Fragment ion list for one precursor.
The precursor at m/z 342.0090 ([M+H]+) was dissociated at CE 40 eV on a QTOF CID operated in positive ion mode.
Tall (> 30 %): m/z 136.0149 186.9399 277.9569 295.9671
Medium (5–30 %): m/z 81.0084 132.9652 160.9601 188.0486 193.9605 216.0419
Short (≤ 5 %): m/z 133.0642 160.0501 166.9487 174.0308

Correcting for [M+H]+, the parent compound comes out at 342.0090 - 1.0073 = 341.0017 Da.
Allowing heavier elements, C12H12BrN3O4 fits at +1.8 ppm (RDBE 8).
Diagnostic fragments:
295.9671 C10H7BrN3O3+, loss of ethanol (C2H6O)
277.9569 C10H5BrN3O2+, loss of C2H8O2
216.0419 C10H6N3O3+, loss of C2H7BrO
186.9399 C6H4BrO2+, loss of C6H9N3O2
160.9601 C5H6BrO+, loss of C7H7N3O3
136.0149 C5H2N3O2+, loss of C7H11BrO2
132.9652 C4H6Br+, loss of C8H7N3O4
It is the C12H12BrN3O4 compound drawn as c1(Br)cc(C)c(C(=O)Nc2cc(C(=O)OCC)n[nH]2)o1.
